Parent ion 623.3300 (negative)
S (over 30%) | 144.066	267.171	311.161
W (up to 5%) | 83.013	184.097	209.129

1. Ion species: [2M-H]-
2. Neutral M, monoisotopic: 312.1685
3. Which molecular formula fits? C15H24N2O5
4. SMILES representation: C1CCCCCN(CC(=O)N2CCOCC2CC(=O)O)C1=O
5. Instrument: Bruker timsTOF Pro 2
6. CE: 60 eV
7. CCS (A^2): 258.5
